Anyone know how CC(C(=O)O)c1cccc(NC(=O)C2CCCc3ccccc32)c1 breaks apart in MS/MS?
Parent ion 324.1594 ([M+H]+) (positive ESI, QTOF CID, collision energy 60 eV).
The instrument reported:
91.054, int 788; 103.054, int 116; 115.055, int 86; 116.062, int 161; 120.081, int 261; 128.062, int 136
129.070, int 325; 131.086, int 999
CCS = 177.8
